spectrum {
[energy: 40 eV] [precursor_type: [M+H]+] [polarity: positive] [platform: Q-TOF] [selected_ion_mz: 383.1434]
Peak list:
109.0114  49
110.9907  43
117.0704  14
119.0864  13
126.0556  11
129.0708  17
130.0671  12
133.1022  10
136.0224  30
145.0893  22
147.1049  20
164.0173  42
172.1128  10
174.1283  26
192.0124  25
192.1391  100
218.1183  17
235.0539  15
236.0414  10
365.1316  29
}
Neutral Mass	382.1351
Precursor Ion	C21H23N2O3S+
Fragments	365.1316 C21H21N2O2S+, 192.1391 C12H18NO+, 174.1283 C12H16N+, 164.0173 C8H6NOS+, 136.0224 C7H6NS+
Neutral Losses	H2O (water) to 365.1316
Formula	C21H22N2O3S
Rdbe	12
Groups	amide, benzene ring, morpholine, thiophene
Smiles	CCc1ccc(C2CN(C(=O)Cc3coc(-c4cccs4)n3)CCO2)cc1
